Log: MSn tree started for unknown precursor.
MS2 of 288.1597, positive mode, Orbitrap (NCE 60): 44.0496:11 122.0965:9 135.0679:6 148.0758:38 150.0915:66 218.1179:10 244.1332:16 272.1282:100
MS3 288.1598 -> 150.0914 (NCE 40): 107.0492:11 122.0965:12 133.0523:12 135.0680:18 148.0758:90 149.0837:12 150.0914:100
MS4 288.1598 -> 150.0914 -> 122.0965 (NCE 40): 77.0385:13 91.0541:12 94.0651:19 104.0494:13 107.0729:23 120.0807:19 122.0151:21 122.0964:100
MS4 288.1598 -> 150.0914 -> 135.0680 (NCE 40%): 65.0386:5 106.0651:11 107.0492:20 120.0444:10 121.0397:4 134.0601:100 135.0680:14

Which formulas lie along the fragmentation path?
C17H22NO3+ -(C8H10O2)-> C9H12NO+ -(CO)-> C8H12N+
C17H22NO3+ -(C8H10O2)-> C9H12NO+ -(CH3)-> C8H9NO+
ADDUCT	[M+H]+
FORMULA	C17H21NO3
SMILES	N1(C)CCC2(c3ccc(OC)c(OC)c3)CCC(=O)C=C12
NAME	D7-Mesembrenone
